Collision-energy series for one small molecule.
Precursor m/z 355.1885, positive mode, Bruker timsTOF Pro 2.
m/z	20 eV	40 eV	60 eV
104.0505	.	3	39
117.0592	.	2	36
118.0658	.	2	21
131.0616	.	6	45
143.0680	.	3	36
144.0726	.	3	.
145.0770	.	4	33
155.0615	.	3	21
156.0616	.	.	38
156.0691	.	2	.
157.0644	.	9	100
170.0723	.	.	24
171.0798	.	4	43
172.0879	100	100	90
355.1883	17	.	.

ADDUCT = [M+H]+
FORMULA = C18H22N6O2
SMILES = Cc1noc(C2CN(Cc3cn(C)nc3-c3ccncc3)CC(C)O2)n1
